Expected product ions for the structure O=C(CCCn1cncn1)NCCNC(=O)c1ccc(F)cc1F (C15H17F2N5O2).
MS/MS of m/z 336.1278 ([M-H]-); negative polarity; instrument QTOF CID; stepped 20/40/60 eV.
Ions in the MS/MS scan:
strong (>30%): 336.129 93.015 68.026 113.021 179.063 222.100
medium (5-30%): 199.069 267.096
